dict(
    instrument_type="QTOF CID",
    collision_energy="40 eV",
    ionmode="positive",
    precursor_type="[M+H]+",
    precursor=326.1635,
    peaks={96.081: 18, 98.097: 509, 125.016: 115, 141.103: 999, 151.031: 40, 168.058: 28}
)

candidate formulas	C9H24ClN9S (-0.5 ppm), C16H24ClN3O2 (+1.6 ppm), C22H19N3 (-5.1 ppm), C14H28FNO2S2 (+5.1 ppm); 32 CHNOPSFCl formulas within 10 ppm
formula	C16H24ClN3O2
fragments	151.031 C9H8Cl+, 141.103 C7H13N2O+, 125.016 C7H6Cl+, 98.097 C6H12N+
smiles	O=C(NCC(O)Cc1cccc(Cl)c1)NCC1CCNCC1
name	1-[3-(3-chlorophenyl)-2-hydroxypropyl]-3-[(piperidin-4-yl)methyl]urea
